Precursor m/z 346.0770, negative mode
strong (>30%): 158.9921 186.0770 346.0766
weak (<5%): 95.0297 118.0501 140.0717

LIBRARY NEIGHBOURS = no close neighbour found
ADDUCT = [M-H]-
NEUTRAL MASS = 347.0839
FORMULA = C14H18FNO6S
FRAGMENTS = 186.0770 C8H12NO4-; 158.9921 C6H4FO2S-
SMILES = CC(CC(=O)NCC(C)(O)C(=O)O)S(=O)(=O)c1ccc(F)cc1
INSTRUMENT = Bruker timsTOF Pro 2
COLLISION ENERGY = 20 eV
CCS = 170.6
